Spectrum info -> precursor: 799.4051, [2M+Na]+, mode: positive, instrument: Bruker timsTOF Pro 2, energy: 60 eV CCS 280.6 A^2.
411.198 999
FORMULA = C21H26F2N4O
PRECURSOR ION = C42H52F4N8NaO2+
RDBE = 10
